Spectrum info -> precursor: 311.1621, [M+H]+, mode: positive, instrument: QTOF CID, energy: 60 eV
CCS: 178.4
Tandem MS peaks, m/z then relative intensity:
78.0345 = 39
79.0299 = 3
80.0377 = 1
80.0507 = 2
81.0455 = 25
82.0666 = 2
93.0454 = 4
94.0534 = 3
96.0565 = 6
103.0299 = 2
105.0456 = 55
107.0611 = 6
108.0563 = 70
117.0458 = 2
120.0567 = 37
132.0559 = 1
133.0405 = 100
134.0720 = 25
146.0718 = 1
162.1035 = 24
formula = C16H18N6O
smiles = Cn1cc(C#N)cc1C(=O)NCC1CCCN1c1cccnn1
